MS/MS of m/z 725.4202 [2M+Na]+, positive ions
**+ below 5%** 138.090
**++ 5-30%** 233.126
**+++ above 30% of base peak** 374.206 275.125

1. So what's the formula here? C18H29N3O4
2. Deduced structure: Cc1nn(C)c(OCC2CCCCO2)c1C(=O)NCCC1(O)CCC1
3. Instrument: Bruker timsTOF Pro 2
4. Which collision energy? 60 eV
5. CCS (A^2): 267.3
